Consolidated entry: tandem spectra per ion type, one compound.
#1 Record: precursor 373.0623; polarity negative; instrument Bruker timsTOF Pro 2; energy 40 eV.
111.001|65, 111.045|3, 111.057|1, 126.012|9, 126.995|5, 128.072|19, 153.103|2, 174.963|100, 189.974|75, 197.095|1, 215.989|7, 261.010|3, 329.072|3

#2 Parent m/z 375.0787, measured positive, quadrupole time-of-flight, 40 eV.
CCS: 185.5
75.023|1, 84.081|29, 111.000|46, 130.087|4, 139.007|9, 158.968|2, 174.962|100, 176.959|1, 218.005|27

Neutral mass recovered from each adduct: 374.0696 from 373.0623 as [M-H]-; 374.0714 from 375.0787 as [M+H]+.
- Formula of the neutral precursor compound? C15H19ClN2O5S
- Can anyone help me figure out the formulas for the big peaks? from the [M+H]+ precursor, 174.962 C6H4ClO2S+, 130.087 C6H12NO2+, 111.000 C6H4Cl+, 84.081 C5H10N+
- What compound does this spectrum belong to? 2-[2-(4-chlorobenzenesulfonamido)propanamido]hex-5-enoic acid
- Proposed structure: C=CCCC(NC(=O)C(C)NS(=O)(=O)c1ccc(Cl)cc1)C(=O)O
